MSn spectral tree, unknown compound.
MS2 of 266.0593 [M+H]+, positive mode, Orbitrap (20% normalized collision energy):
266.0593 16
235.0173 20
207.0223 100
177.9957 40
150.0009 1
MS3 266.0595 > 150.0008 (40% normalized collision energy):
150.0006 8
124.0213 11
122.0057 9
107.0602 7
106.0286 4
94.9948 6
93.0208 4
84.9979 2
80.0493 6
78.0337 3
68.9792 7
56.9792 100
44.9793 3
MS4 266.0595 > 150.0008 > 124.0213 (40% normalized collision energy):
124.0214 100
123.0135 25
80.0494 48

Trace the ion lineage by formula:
C11H12N3O3S+ -(C4H8N2O2)-> C7H4NOS+
Q: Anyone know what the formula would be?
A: C11H11N3O3S
Q: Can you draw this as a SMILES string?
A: CNC(=O)CNC(=O)c1cnc(-c2ccco2)s1
